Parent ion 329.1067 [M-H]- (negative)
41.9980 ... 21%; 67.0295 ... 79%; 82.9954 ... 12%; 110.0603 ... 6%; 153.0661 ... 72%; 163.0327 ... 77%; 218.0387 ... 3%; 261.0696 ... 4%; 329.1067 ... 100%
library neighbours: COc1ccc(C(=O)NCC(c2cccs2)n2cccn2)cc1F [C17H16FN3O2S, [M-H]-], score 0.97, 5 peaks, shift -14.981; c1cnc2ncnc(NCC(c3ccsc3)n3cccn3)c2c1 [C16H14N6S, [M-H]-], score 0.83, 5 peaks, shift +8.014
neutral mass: 330.1150
formula: C16H18N4O2S
fragments: 163.0327 C8H7N2S-, 153.0661 C7H9N2O2-, 67.0295 C3H3N2-
groups: amide; thiophene; pyrazole
smiles: Cc1noc(C)c1CC(=O)NCC(c1cccs1)n1cccn1
instrument: Orbitrap ID-X
collision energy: 20% (normalized)
